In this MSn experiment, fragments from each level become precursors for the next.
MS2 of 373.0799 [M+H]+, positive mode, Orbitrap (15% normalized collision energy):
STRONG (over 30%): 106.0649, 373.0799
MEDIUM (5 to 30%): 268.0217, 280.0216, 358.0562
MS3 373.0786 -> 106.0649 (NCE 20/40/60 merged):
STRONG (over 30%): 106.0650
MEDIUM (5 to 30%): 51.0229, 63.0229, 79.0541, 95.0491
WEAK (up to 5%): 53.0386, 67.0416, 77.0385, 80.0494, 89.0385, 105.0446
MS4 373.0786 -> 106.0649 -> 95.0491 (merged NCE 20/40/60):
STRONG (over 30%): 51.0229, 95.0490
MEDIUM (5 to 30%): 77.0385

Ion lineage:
C17H17N4O2S2+ -(C10H9N3O2S2)-> C7H8N+
formula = C17H16N4O2S2
smiles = Cn1c2cc([S+](C)[O-])sc2c2cnn(Cc3cccc(N)c3)c(=O)c21
